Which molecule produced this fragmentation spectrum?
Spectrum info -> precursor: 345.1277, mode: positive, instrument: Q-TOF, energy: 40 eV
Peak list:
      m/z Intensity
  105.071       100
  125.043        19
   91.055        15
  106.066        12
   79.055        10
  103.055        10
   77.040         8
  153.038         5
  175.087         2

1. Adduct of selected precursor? [M+H]+
2. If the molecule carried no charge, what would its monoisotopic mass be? 344.1195
3. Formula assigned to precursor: C18H21N2O3S+
4. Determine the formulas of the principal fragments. 153.038 C8H9OS+; 125.043 C7H9S+; 106.066 C7H8N+; 105.071 C8H9+; 103.055 C8H7+; 91.055 C7H7+; 79.055 C6H7+; 77.040 C6H5+
5. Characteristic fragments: 77.040 = phenyl
6. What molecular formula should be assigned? C18H20N2O3S
7. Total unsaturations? 10
8. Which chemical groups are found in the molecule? lactam; sulfonamide; benzene ring
9. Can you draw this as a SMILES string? Cc1ccc(S(=O)(=O)NC2CCN(c3ccccc3)C2=O)c(C)c1
10. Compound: 2,4-dimethyl-N-(2-oxo-1-phenylpyrrolidin-3-yl)benzene-1-sulfonamide
